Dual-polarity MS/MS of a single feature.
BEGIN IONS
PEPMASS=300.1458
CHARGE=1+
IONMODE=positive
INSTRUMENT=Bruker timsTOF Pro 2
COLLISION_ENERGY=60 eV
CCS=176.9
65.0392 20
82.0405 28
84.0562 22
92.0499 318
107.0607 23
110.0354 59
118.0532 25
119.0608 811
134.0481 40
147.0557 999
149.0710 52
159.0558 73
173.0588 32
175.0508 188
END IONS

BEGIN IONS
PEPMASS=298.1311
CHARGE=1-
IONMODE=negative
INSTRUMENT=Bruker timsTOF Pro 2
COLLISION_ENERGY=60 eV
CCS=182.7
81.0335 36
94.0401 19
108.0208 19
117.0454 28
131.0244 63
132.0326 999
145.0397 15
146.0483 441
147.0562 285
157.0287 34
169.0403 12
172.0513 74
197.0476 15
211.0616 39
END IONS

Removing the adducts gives 299.1385 from 300.1458 as [M+H]+, 299.1384 from 298.1311 as [M-H]-.
{"formula": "C15H17N5O2", "fragments": "from the [M-H]- precursor, 172.0513 C9H6N3O-, 147.0562 C8H7N2O-, 131.0244 C7H3N2O-", "smiles": "CC(C)n1ccc(NC(=O)c2ccc3[nH]c(=O)n(C)c3c2)n1"}
